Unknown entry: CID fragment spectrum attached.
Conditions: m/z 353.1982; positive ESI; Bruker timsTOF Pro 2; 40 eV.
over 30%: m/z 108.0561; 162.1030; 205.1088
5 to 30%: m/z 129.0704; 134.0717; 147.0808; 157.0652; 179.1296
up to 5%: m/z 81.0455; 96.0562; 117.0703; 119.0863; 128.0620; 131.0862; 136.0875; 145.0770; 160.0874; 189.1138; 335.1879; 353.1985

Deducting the [M+H]+ adduct from the precursor gives 353.1982 - 1.0073 = 352.1909 Da.
The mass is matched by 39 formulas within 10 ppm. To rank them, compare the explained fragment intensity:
C17H25FN4O3 -0.4 ppm, 98%
C20H24N4O2 +2.8 ppm, 98%
C17H28N4O2S -6.7 ppm, 98%
C13H21FN10O +7.2 ppm, 98%
C15H22F2N8 -7.5 ppm, 74%
Equal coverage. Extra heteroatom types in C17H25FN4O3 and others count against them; C20H24N4O2 stands (+2.8 ppm, RDBE 11).
The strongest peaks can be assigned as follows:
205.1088 C10H13N4O+, loss of C10H12O
179.1296 C9H15N4+, loss of C11H10O2
162.1030 C9H12N3+, loss of C11H13NO2
157.0652 C11H9O+, loss of C9H16N4O
134.0717 C7H8N3+, loss of C13H17NO2
129.0704 C10H9+, loss of C10H16N4O2
108.0561 C5H6N3+, loss of C15H19NO2
We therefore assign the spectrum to C1c2ccccc2CCC1(O)C(=O)NC1CCN(c2cccnn2)CC1, a compound of formula C20H24N4O2.
